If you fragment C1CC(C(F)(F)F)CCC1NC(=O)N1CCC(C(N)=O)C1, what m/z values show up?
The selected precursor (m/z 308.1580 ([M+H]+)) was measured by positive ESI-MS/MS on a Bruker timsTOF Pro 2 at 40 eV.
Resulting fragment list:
98.060 100 C5H8NO+
124.040 31 C6H6NO2+
115.087 28 C5H11N2O+
86.060 25 C4H8NO+
70.066 18 C4H8N+
96.045 10 C5H6NO+
141.067 10 C6H9N2O2+
131.067 8 C7H9F2+
111.061 4 C7H8F+
151.073 3 C7H10F3+
68.050 2 C4H6N+
69.034 2 C4H5O+
